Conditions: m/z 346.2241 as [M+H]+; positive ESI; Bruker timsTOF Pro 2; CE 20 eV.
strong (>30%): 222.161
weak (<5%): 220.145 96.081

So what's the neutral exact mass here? 345.2165. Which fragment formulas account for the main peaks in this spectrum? 222.161 C12H20N3O+. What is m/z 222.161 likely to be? C12H20N3O+. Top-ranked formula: C18H27N5O2. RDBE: 8. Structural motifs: tertiary amine, piperidine. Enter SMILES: CC(C)(C)c1nc(CN2CCCCC2c2nnc(C3CCC3)o2)no1.
